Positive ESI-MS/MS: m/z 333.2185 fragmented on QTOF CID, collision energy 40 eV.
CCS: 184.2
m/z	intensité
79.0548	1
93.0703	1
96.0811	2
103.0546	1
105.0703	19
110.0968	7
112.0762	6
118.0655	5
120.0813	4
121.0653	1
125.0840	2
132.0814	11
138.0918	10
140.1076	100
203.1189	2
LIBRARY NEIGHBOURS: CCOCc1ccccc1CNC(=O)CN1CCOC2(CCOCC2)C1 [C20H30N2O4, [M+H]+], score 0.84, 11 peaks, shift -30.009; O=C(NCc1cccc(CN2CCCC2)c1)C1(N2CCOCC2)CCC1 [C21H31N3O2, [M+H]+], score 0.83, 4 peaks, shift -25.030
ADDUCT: [M+H]+
NEUTRAL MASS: 332.2100
FORMULA: C19H28N2O3
PRECURSOR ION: C19H29N2O3+
FRAGMENTS: 140.1076 C8H14NO+; 138.0918 C8H12NO+; 132.0814 C9H10N+; 110.0968 C7H12N+; 105.0703 C8H9+
SMILES: CCOCc1ccccc1CNC(=O)CN1CCOC2(CCC2)C1
